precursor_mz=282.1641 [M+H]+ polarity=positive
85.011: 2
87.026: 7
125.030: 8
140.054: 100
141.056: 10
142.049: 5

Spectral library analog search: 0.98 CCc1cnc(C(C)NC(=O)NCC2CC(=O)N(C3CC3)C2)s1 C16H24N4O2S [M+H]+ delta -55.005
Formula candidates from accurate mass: C14H23N3OS (+2.3 ppm), C9H18F3N7 (-2.7 ppm), C19H20FN (-4.1 ppm), C16H24ClNO (+7.8 ppm); 15 CHNOPSFCl formulas within 10 ppm
Deduce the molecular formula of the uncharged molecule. C14H23N3OS
Label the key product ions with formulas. 140.054 C7H10NS+; 125.030 C6H7NS+
Tentative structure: CCc1cnc(C(C)NC(=O)NCC2(CC)CC2)s1
Instrument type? Bruker timsTOF Pro 2
Which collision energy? 40 eV
CCS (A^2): 170.2
